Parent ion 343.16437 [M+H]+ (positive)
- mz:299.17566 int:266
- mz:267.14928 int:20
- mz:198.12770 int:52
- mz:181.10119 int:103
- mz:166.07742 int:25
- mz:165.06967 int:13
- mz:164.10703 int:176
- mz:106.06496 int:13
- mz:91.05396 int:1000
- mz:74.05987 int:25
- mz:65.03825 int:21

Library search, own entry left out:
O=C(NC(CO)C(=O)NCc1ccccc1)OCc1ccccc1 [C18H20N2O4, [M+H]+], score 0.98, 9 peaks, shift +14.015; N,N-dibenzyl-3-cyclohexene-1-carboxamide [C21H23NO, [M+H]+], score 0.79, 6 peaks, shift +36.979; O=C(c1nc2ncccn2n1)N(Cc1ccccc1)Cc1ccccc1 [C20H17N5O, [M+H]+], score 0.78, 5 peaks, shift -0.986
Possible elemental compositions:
C13H23N6O3P (+0.5 ppm), C9H20F2N8O4 (-1.4 ppm), C19H22N2O4 (-2.5 ppm), C12H27N2O7P (+4.4 ppm); 26 CHNOPSFCl formulas within 5 ppm
Predicted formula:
C19H22N2O4
Which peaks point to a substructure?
91.05396 = benzyl/tropylium
SMILES:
c1ccccc1COC(=O)NC(COC)C(=O)NCc1ccccc1
Instrument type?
Orbitrap ID-X
Which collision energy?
stepped or merged NCE 15/20/60
